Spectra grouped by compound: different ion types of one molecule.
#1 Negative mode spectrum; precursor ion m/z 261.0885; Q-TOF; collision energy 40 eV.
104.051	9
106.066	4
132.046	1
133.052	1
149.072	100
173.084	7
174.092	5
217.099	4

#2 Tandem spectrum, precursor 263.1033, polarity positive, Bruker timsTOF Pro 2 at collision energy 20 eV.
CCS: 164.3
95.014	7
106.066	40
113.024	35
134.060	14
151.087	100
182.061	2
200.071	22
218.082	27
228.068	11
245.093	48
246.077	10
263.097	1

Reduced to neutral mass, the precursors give 262.0958 from 261.0885 as [M-H]-, 262.0960 from 263.1033 as [M+H]+.
Question: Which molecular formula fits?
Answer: C13H14N2O4
Question: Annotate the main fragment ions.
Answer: from the [M-H]- precursor, 217.099 C12H13N2O2-, 174.092 C11H12NO-, 149.072 C8H9N2O-, 106.066 C7H8N-, 104.051 C7H6N-
Question: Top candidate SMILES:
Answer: NC(=O)Cc1ccc(NC(=O)C2(C(=O)O)CC2)cc1
